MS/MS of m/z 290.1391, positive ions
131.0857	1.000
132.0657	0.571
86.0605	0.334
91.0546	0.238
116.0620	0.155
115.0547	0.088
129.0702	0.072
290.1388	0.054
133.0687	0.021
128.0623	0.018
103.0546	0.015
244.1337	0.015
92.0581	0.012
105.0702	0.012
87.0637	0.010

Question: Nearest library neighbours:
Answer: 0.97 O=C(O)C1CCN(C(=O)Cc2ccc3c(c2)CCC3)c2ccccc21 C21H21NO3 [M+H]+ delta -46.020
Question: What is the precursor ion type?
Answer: [M+H]+
Question: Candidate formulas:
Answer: C16H19NO4 (+1.4 ppm), C14H21F2NOS (+2.2 ppm), C10H20N5O3P (+5.0 ppm), C6H21Cl2N9 (+7.4 ppm); 22 CHNOPSFCl formulas within 10 ppm
Question: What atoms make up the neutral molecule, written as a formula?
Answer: C16H19NO4
Question: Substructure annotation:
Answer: carboxylic acid; amide; benzene ring; morpholine
Question: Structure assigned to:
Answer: 4-[2-(2,3-dihydro-1H-inden-5-yl)acetyl]morpholine-3-carboxylic acid
Question: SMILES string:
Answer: O=C(O)C1COCCN1C(=O)Cc1ccc2c(c1)CCC2
Question: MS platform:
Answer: Bruker timsTOF Pro 2
Question: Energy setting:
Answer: 20/40/60 eV combined
Question: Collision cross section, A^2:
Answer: 169.6
